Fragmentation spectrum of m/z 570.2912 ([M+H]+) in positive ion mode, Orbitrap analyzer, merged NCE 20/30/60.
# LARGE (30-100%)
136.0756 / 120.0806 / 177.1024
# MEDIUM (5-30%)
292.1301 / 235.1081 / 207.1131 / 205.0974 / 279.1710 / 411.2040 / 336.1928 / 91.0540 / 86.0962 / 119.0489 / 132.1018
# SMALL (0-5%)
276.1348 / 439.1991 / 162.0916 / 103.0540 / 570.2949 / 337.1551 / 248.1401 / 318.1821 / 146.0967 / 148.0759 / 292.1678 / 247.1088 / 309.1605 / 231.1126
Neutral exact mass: 569.2849
Candidate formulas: C29H39N5O7 (-1.8 ppm), C29H44FNO7S (+2.9 ppm), C27H46F3NO4S2 (+3.3 ppm), C31H41FN3O4P (+3.6 ppm); 155 CHNOPSFCl formulas within 5 ppm
Elemental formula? C29H39N5O7
The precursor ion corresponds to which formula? C29H40N5O7+
What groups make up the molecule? carboxylic acid; amide; phenol; primary amine; benzene ring
Connectivity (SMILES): CC(C)CC(NC(=O)C(Cc1ccccc1)NC(=O)CNC(=O)C(C)NC(=O)C(N)Cc1ccc(O)cc1)C(=O)O
Molecule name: DADLE
